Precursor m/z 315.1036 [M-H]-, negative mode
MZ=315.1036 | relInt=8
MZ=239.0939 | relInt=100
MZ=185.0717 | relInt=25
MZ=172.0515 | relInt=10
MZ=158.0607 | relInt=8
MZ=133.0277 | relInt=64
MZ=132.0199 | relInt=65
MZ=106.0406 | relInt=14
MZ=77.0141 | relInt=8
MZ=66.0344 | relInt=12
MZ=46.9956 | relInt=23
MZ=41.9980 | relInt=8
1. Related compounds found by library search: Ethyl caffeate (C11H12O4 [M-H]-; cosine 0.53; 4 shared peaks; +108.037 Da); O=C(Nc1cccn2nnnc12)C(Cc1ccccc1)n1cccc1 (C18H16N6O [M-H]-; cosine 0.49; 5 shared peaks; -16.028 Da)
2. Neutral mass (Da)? 316.1106
3. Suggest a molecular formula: C14H16N6OS
4. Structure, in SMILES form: CSCCC(C(=O)Nc1ccn2nnnc2c1)n1cccc1
5. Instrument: Orbitrap ID-X
6. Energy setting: NCE 30
